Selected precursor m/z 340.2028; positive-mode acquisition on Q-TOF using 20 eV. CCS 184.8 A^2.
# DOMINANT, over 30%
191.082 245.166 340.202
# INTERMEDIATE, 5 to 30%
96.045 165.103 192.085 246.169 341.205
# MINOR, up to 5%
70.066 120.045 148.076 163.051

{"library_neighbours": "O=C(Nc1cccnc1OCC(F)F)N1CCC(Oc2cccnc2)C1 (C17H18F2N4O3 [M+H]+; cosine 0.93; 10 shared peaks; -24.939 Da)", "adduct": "[M+H]+", "formula": "C20H25N3O2", "smiles": "CCc1cccc(CC)c1NC(=O)N1CCC(Oc2cccnc2)C1"}
